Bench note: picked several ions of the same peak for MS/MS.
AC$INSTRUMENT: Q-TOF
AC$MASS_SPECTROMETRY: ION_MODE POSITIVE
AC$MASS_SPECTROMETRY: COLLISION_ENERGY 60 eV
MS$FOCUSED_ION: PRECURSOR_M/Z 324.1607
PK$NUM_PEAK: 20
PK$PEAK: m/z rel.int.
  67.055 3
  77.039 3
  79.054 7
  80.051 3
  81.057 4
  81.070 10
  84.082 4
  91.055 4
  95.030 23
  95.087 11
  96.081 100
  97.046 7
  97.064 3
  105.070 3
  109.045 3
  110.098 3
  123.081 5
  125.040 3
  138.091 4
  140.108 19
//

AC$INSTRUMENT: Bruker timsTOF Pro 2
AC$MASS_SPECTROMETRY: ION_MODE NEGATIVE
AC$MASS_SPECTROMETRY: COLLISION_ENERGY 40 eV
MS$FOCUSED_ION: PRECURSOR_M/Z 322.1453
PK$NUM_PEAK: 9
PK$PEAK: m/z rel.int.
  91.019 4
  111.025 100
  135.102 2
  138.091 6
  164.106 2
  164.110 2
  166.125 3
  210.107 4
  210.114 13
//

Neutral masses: 323.1534 from 324.1607 as [M+H]+, 323.1526 from 322.1453 as [M-H]-.
Q: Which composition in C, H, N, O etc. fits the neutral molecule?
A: C17H22FNO4
Q: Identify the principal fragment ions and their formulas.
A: from the [M-H]- precursor, 138.091 C8H12NO-, 111.025 C9H3-, 91.019 C6H3O-
Q: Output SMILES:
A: C(=O)(O)CCC1CCCN(C(=O)CCOc2ccc(F)cc2)C1
